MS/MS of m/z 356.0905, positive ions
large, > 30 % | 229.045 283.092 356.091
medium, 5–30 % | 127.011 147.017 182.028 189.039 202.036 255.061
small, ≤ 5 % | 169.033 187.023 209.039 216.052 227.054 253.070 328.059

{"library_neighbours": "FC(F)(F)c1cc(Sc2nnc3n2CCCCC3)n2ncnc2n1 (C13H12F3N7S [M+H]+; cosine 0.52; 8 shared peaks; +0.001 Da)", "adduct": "[M+H]+", "formula": "C13H12F3N7S", "smiles": "C(F)(F)(F)c1cc(Sc2nnc(C3CCC3)n2C)n2ncnc2n1", "instrument": "Bruker timsTOF Pro 2", "collision_energy": "20/40/60 eV combined", "ccs": "178.6"}
